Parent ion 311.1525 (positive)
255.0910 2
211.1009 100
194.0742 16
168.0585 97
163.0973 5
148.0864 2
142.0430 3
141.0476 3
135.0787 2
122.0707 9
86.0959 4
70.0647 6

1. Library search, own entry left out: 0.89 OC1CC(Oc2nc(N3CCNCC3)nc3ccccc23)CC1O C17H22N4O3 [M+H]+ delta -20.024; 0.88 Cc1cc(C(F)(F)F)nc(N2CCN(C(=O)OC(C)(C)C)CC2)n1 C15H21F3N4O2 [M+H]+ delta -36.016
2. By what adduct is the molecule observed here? [M+H]+
3. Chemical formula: C14H22N4O2S
4. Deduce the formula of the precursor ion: C14H23N4O2S+
5. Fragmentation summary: 211.1009 C9H15N4S+, 194.0742 C9H12N3S+, 168.0585 C7H10N3S+
6. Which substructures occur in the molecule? carbamate, thioether, piperazine, pyrimidine
7. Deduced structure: CSc1nccc(N2CCN(C(=O)OC(C)(C)C)CC2)n1
8. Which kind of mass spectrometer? Orbitrap ID-X
9. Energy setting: 60% (normalized)
